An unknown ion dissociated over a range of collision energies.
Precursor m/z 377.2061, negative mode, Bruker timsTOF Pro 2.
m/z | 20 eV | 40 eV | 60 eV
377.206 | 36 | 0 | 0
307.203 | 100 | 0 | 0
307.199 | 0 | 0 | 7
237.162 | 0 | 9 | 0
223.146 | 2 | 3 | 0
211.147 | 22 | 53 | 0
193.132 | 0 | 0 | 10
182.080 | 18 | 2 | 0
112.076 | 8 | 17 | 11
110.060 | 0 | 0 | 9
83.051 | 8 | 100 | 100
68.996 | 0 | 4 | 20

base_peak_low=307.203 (C17H27N2O3-); base_peak_high=83.051 (C5H7O-)
{"adduct": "[M-H]-", "fragments": "307.203 C17H27N2O3-; 182.080 C7H11F3NO-; 112.076 C6H10NO-; 83.051 C5H7O-; 68.996 CF3-", "formula": "C18H29F3N2O3", "smiles": "C1CC(NC(=O)N2CCCC(C(O)C(F)(F)F)C2)CC2(CCCCC2)O1"}
